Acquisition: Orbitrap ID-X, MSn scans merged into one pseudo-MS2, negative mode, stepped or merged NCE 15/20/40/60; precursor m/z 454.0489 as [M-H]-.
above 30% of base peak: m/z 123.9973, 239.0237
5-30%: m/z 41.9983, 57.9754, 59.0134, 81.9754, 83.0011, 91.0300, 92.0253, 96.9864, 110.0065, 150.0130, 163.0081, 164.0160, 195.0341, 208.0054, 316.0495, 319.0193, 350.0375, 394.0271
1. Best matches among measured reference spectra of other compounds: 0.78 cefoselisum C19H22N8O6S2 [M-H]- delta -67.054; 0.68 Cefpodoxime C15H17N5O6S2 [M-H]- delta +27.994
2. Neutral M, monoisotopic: 455.0569
3. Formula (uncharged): C16H17N5O7S2
4. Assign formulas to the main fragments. 164.0160 C6H4N4S-; 123.9973 C4H2N3S-; 81.9754 C3NS-
5. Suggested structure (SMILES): CON=C(C(=O)NC1C(=O)N2C(C(=O)O)=C(COC(C)=O)CSC12)c1csc(N)n1
6. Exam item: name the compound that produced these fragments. cefotaxime
